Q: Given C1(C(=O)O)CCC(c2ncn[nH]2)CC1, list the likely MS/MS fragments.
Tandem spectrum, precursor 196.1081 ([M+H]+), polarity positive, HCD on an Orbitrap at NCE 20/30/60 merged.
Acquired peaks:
strong (>30%): 178.0977 [C9H12N3O+] 150.1026 [C8H12N3+] 196.1081 [C9H14N3O2+] 96.0554 [C4H6N3+] 81.0696 [C6H9+]
medium (5-30%): 70.0397 [C2H4N3+] 79.0539 [C6H7+] 67.0540 [C5H7+]
